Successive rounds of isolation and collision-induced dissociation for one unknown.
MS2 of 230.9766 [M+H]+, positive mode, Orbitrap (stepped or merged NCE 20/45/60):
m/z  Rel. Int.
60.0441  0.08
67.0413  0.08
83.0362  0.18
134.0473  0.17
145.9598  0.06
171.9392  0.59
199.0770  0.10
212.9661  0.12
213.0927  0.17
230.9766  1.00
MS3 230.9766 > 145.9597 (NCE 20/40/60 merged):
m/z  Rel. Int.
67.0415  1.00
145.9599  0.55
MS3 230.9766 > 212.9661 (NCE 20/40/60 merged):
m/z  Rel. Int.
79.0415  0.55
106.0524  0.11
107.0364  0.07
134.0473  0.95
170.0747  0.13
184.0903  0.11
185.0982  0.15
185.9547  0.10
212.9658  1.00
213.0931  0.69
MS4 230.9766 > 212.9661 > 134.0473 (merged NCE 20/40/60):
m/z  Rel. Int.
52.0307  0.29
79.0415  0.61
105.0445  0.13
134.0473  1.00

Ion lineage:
C7H8BrN2O2+ -(C3H3NO2)-> C4H5BrN+
C7H8BrN2O2+ -(H2O)-> C7H6BrN2O+ -(Br)-> C7H6N2O+
{"formula": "C7H7BrN2O2", "class": "Carboxylic acids and derivatives", "smiles": "C1NC(=O)c2cc(Br)cn2C1O", "name": "Mukanadin C", "reported_from": "Agelas nakamurai"}
